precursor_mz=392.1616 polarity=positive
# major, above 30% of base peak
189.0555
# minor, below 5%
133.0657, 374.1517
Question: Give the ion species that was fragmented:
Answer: [M+H]+
Question: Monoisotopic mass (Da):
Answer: 391.1532
Question: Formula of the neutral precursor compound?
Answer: C22H21N3O4
Question: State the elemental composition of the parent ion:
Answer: C22H22N3O4+
Question: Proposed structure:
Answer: c1ccccc1-n1c(=O)c(NC(=O)c2oc3ccc(OC)cc3c2C)c(C)n1C
Question: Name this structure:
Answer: N-(1,5-dimethyl-3-oxo-2-phenyl-2,3-dihydro-1H-pyrazol-4-yl)-5-methoxy-3-methyl-1-benzofuran-2-carboxamide
Question: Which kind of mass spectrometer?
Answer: Bruker timsTOF Pro 2
Question: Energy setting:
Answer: 40 eV
Question: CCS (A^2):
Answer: 199.1
